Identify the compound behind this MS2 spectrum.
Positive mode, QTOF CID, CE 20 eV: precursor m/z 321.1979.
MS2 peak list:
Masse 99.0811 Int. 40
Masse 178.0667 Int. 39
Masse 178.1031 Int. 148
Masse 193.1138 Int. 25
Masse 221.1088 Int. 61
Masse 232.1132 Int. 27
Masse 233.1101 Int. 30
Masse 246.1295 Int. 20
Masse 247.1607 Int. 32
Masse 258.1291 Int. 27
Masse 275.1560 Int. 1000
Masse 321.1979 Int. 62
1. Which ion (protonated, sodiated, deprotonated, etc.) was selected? [M+H]+
2. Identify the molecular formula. C18H25FN2O2
3. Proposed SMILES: CCOC(C(=O)N1CCC(c2ccc(F)cc2)C(N)C1)C1CC1
